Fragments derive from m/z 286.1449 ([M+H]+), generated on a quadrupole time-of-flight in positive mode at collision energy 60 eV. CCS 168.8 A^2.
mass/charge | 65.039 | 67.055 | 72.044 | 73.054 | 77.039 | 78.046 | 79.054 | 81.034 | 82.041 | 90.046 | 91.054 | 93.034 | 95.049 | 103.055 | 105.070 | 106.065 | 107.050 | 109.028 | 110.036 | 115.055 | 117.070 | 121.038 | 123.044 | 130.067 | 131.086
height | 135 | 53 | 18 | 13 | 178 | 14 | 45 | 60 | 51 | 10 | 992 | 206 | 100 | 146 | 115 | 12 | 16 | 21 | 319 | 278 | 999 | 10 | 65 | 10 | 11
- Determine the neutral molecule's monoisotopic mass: 285.1365
- What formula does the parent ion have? C17H20NO3+
- Product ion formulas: 117.070 C9H9+; 115.055 C9H7+; 110.036 C6H6O2+; 103.055 C8H7+; 93.034 C6H5O+; 91.054 C7H7+; 77.039 C6H5+; 65.039 C5H5+
- Give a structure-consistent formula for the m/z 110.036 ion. C6H6O2+
- Which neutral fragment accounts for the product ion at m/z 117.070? C8H11NO3
- Fingerprint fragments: 91.054 = benzyl/tropylium; 77.039 = phenyl
- Give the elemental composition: C17H19NO3
- rdbe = 9
- What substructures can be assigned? amide, phenol, benzene ring
- SMILES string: O=C(COc1ccc(O)cc1)NCCCc1ccccc1
